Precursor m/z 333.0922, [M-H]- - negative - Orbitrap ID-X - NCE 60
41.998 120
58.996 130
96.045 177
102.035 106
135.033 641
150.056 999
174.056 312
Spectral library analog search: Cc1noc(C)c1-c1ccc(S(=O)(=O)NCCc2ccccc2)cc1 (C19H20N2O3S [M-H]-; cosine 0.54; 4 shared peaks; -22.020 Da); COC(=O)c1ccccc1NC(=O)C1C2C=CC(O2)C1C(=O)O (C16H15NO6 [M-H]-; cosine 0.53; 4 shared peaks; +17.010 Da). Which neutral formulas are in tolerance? C16H18N2O4S (+2.2 ppm), C14H20F2N2OS2 (+2.9 ppm), C11H19ClN6O2S (+4.8 ppm); 43 CHNOPSFCl formulas within 5 ppm. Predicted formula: C16H18N2O4S. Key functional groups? ester; imide; methoxy; tertiary amine; thioether; benzene ring. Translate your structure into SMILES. COC(=O)c1ccc(N2C(=O)CC(N3CCSCC3)C2=O)cc1.
